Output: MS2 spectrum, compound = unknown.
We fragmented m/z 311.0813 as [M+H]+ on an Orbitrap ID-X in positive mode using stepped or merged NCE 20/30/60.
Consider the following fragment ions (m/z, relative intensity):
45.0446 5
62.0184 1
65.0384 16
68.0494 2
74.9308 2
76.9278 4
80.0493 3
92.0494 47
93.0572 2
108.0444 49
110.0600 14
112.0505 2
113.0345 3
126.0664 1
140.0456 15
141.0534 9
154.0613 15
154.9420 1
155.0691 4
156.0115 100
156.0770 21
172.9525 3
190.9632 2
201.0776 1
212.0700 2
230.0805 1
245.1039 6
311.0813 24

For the [M+H]+ case the neutral comes to 311.0813 - 1.0073 = 310.0740 Da.
formula_candidates=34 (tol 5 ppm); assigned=C12H14N4O4S; error=+1.4 ppm; rdbe=8
Diagnostic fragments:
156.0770 C6H10N3O2+, loss of C6H5NO2S
156.0115 C6H6NO2S+, loss of C6H9N3O2
154.0613 C6H8N3O2+, loss of C6H7NO2S
141.0534 C5H7N3O2+, loss of C7H8NO2S
140.0456 C5H6N3O2+, loss of C7H9NO2S
92.0494 C6H6N+, loss of C6H9N3O4S
Likely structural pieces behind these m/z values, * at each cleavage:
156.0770 *Nc1ncnc(OC)c1OC
156.0115 *S(=O)(=O)c1ccc(N)cc1
154.0613 *Nc1ncnc(OC)c1OC
92.0494 *c1ccc(N)cc1
What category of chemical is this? Benzene and substituted derivatives / Benzenesulfonamides
The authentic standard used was Sulfadoxine, C12H14N4O4S, SMILES COc1ncnc(NS(=O)(=O)c2ccc(N)cc2)c1OC.
